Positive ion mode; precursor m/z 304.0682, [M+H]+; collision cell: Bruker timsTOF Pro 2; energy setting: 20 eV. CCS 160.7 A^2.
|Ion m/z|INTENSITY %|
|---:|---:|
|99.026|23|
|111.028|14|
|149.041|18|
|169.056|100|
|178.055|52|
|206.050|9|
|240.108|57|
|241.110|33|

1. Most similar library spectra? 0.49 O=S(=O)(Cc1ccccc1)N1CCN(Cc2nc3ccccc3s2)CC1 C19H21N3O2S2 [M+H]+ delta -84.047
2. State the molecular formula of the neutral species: C12H17NO4S2
3. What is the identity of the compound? 4-(oxolane-3-sulfonyl)-2-(thiophen-2-yl)morpholine
4. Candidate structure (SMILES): O=S(=O)(C1CCOC1)N1CCOC(c2cccs2)C1
